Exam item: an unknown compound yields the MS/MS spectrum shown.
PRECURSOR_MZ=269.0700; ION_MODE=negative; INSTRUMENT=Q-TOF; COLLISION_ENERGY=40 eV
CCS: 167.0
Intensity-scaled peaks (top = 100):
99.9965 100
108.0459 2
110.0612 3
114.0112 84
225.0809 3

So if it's [M-H]-, the molecule itself is 269.0700 + 1.0073 = 270.0773 Da.
Of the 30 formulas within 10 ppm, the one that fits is C12H15ClN2O3 (+0.6 ppm, RDBE 6).
Fragment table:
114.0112 C5H5ClN-, loss of C7H9NO3
99.9965 C4H3ClN-, loss of C8H11NO3
We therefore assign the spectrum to Cn1cc(Cl)cc1C(=O)N1CCC(C(=O)O)CC1, a compound of formula C12H15ClN2O3.
